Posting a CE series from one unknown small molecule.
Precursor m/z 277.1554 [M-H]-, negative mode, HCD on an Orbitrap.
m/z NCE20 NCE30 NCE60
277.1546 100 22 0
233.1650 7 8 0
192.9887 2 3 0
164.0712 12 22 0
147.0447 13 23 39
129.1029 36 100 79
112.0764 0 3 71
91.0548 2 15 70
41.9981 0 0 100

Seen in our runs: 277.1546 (C15H21N2O3-) tops the low-energy scan, 41.9981 (CNO-) tops the high-energy scan.
Question: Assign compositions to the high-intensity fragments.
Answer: 164.0712 C9H10NO2-, 147.0447 C9H7O2-, 129.1029 C6H13N2O-, 112.0764 C6H10NO-, 91.0548 C7H7-, 41.9981 CNO-
Question: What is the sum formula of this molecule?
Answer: C15H22N2O3
Question: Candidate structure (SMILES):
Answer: CC(C)CC(N)C(=O)NC(Cc1ccccc1)C(=O)O
Question: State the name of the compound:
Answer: H-leu-phe-oh
